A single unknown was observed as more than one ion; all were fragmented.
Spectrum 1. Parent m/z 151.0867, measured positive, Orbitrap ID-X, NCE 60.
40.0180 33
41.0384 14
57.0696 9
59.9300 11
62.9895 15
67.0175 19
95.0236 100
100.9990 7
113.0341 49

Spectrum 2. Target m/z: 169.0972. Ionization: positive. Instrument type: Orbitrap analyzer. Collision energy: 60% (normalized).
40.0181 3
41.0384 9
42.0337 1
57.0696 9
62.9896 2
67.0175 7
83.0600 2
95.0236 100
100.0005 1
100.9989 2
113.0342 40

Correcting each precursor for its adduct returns 168.0900 from 151.0867 as [M+H-H2O]+; 168.0899 from 169.0972 as [M+H]+.
- So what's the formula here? C8H12N2O2
- Top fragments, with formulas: from the [M+H]+ precursor, 113.0342 C4H5N2O2+; 95.0236 C4H3N2O+; 57.0696 C4H9+; 41.0384 C3H5+
- Propose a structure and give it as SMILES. CCC(C)n1ccc(C(=O)O)n1
